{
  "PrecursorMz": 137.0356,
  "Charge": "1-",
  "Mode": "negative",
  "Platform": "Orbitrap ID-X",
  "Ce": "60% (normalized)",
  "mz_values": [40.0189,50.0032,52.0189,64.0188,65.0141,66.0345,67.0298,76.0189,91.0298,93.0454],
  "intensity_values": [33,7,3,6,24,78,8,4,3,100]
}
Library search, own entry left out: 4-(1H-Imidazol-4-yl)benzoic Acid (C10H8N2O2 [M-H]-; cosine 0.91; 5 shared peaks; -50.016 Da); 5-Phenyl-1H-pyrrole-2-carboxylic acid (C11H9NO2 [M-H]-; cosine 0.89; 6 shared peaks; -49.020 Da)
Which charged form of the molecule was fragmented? [M-H]-
Formula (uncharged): C6H6N2O2
Neutral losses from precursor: CO2 (carbon dioxide) to 93.0454
Predicted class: Imidazoles
Proposed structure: O=C(O)C=Cc1cnc[nH]1
Which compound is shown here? urocanic acid
